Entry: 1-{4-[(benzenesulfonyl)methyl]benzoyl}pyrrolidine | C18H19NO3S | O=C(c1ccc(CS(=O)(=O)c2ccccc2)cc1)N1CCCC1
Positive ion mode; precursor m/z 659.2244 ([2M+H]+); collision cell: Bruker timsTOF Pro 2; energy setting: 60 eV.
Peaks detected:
118.042[57]
160.112[24]
188.108[247]
189.115[1000]
330.117[336]
Ion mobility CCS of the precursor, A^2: 250.1
